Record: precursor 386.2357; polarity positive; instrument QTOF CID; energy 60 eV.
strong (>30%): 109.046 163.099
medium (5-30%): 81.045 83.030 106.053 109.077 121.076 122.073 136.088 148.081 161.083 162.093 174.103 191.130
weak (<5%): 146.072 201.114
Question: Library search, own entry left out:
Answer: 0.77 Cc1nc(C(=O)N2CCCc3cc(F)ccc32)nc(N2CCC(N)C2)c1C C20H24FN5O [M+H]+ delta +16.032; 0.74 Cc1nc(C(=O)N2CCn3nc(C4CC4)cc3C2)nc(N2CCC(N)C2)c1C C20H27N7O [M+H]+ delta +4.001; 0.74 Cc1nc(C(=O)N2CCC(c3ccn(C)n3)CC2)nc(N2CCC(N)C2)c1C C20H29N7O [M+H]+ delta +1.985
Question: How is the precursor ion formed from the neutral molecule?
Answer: [M+H]+
Question: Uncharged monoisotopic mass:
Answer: 385.2278
Question: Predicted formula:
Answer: C21H28FN5O
Question: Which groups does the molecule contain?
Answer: amide, primary amine, benzene ring, pyrrolidine, pyrimidine, aryl fluoride
Question: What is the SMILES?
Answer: Cc1nc(C(=O)N(Cc2cccc(F)c2)C(C)C)nc(N2CCC(N)C2)c1C
